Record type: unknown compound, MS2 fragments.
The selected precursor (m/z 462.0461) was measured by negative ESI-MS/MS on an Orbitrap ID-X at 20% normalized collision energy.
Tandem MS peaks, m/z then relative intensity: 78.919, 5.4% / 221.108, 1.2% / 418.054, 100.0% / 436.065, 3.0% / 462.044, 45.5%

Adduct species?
[M-H]-
Top-ranked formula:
C23H18BrN3O3
Give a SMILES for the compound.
Cc1cc(C=C(C#N)C(=O)Nc2cccc(Br)c2)c(C)n1-c1ccc(C(=O)O)cc1
